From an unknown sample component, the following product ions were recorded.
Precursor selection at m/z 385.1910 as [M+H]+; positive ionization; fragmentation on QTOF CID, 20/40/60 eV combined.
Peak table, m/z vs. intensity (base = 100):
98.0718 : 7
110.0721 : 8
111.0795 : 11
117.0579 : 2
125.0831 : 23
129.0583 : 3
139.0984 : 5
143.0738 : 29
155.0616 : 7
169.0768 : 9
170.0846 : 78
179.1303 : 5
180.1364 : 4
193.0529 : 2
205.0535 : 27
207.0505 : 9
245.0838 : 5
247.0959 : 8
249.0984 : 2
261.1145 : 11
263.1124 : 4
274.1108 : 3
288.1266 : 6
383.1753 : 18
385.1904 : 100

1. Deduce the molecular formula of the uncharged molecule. C20H25ClN6
2. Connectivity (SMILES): CCc1nc(CN2Cc3cnn(-c4ccccc4Cl)c3CC(C)(C)C2)n[nH]1
